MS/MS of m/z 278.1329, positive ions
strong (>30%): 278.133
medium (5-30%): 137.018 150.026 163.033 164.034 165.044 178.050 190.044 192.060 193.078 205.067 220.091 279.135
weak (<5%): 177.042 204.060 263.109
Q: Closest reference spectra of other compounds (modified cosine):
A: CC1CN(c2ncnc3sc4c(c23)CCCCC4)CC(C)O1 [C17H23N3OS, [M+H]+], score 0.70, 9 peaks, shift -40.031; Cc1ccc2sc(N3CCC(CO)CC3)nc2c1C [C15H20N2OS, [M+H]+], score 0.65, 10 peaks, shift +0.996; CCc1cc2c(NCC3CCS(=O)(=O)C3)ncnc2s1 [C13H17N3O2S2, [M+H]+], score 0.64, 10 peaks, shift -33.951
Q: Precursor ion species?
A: [M+H]+
Q: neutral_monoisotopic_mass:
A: 277.1249
Q: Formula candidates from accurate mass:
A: C11H20FN3O2S (-1.5 ppm), C14H19N3OS (+2.7 ppm), C13H21ClFNO2 (+4.1 ppm); 21 CHNOPSFCl formulas within 10 ppm
Q: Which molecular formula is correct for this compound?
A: C14H19N3OS
Q: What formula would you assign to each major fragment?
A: 220.091 C11H14N3S+, 190.044 C9H8N3S+, 163.033 C8H7N2S+, 150.026 C7H6N2S+, 137.018 C6H5N2S+
Q: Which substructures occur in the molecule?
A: morpholine; thiophene; pyrimidine
Q: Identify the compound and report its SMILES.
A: CCc1cc2c(N3CC(C)OC(C)C3)ncnc2s1
Q: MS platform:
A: Bruker timsTOF Pro 2
Q: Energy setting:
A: stepped 20/40/60 eV
Q: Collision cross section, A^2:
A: 164.9
